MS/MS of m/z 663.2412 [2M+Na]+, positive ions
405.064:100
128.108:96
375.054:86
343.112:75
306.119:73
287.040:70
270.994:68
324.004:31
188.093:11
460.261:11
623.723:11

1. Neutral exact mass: 320.1273
2. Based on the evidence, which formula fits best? C18H16N4O2
3. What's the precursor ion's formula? C36H32N8NaO4+
4. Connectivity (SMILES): Cc1ccc(Cn2cccc(NC(=O)c3cnccn3)c2=O)cc1
5. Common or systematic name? N-{1-[(4-methylphenyl)methyl]-2-oxo-1,2-dihydropyridin-3-yl}pyrazine-2-carboxamide
6. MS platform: Bruker timsTOF Pro 2
7. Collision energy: 60 eV
8. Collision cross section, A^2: 238.1
